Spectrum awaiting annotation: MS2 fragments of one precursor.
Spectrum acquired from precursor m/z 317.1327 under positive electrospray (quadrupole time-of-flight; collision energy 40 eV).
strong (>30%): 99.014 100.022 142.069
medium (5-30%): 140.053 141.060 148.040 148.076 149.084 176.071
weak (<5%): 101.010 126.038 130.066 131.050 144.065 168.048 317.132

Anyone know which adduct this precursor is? [M+H]+. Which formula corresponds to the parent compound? C17H20N2O2S. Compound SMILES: CC(C)Cc1ncc(C(=O)N2CCCc3cccc(O)c32)s1.
